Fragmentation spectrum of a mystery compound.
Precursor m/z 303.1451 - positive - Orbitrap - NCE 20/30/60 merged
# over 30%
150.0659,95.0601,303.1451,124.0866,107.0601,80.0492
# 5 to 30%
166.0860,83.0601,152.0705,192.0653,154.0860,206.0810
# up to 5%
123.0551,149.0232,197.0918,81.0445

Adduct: [M+H]+
Formula: C15H18N4O3
Smiles: COc1ccc(NC(=O)N2CCc3nc[nH]c3C2)cc1OC
Name: N-(3,4-DIMETHOXYPHENYL)-1H,4H,5H,6H,7H-IMIDAZO[4,5-C]PYRIDINE-5-CARBOXAMIDE
